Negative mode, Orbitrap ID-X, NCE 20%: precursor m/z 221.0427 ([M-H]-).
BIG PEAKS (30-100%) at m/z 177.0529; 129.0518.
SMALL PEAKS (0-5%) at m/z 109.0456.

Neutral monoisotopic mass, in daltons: 222.0504. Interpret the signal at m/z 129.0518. C7H7F2-. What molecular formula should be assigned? C9H9F3O3. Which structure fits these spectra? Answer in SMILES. CC(C)c1occ(C(F)(F)F)c1C(=O)O.
